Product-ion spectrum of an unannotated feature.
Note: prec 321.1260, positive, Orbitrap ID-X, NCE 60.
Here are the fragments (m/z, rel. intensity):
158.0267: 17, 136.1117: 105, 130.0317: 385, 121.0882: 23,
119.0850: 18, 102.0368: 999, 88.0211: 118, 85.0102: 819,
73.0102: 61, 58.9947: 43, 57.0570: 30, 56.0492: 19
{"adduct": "[M+H]+", "neutral_mass": "320.1195", "precursor_ion": "C16H21N2O3S+", "fragments": "130.0317 C5H8NOS+; 102.0368 C4H8NS+; 85.0102 C4H5S+", "formula": "C16H20N2O3S", "rdbe": "8", "groups": "amide; imide; thioether; benzene ring", "smiles": "Cc1cc(C)c(NC(=O)CN2C(=O)CSC(C)C2=O)c(C)c1"}
